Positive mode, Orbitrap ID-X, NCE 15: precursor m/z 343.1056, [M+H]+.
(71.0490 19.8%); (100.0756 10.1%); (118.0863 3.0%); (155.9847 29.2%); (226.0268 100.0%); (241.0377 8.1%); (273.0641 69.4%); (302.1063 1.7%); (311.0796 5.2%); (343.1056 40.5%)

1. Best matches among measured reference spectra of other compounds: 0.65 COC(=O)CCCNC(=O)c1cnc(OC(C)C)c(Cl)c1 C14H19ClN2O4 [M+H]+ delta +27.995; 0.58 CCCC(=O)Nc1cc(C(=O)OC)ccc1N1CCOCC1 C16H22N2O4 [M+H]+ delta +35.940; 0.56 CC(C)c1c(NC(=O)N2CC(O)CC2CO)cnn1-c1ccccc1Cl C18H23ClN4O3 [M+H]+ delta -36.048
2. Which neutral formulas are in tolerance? C15H19ClN2O5 (+0.2 ppm), C8H18F4N4O4S (-0.5 ppm), C14H11FN8O2 (-1.7 ppm), C7H16F5N6O2P (-2.7 ppm); 43 CHNOPSFCl formulas within 5 ppm
3. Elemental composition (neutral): C15H19ClN2O5
4. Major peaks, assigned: 273.0641 C11H14ClN2O4+, 226.0268 C10H9ClNO3+, 155.9847 C6H3ClNO2+
5. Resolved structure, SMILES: COC(=O)CCCNC(=O)c1cnc(OC2CCOC2)c(Cl)c1
